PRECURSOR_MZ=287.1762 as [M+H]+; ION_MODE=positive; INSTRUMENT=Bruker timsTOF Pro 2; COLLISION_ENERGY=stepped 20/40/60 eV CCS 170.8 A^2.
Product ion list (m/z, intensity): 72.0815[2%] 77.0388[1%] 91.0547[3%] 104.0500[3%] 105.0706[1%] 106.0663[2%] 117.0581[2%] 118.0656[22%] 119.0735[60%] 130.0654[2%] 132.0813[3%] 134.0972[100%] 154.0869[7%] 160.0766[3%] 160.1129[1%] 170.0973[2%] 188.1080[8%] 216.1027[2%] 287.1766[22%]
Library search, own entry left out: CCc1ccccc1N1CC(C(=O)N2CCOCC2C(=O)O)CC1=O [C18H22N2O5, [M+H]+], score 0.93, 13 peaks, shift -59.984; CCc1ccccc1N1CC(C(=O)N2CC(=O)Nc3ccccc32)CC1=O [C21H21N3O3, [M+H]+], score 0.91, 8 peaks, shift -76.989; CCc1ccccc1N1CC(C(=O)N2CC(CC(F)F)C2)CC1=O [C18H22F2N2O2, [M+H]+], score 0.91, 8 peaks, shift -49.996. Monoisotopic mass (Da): 286.1681. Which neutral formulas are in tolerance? C17H22N2O2 (+2.8 ppm), C7H20F2N8O2 (+4.2 ppm), C10H19FN8O (+8.2 ppm), C12H20F2N6 (-9.9 ppm); 17 CHNOPSFCl formulas within 10 ppm. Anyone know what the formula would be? C17H22N2O2. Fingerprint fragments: 91.0547 = benzyl/tropylium. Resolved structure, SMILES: CCc1ccccc1N1CC(C(=O)NC2CC2C)CC1=O.
